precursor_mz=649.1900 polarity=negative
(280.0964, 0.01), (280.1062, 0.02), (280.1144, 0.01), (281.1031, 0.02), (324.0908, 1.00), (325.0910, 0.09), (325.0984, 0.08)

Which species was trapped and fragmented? [2M-H]-. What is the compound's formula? C15H19NO5S. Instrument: Bruker timsTOF Pro 2. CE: 20 eV. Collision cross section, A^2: 261.5.
